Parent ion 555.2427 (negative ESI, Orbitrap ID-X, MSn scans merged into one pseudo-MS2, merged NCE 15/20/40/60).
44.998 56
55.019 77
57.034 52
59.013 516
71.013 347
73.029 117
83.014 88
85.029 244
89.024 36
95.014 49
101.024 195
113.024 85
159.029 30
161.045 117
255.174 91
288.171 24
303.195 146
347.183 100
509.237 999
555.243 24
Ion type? [M+HCOO]-
Which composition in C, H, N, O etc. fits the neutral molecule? C26H38O10
Q: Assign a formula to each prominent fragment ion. 509.237 C26H37O10-; 303.195 C19H27O3-; 161.045 C6H9O5-; 101.024 C4H5O3-; 85.029 C4H5O2-; 73.029 C3H5O2-; 71.013 C3H3O2-; 59.013 C2H3O2-
Which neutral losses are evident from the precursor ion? CH2O2 (formic acid from the adduct) to 509.237
What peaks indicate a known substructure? 113.024 = hexuronic-acid or hexose ring fragment, 59.013 = acetate or sugar cross-ring ion
Chemical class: Prenol lipids / Terpene glycosides
Putative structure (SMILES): C=C1CCC2C(C)(COC3OC(CO)C(O)C(O)C3O)C(O)CCC2(C)C1C(=O)CC1=CCOC1=O
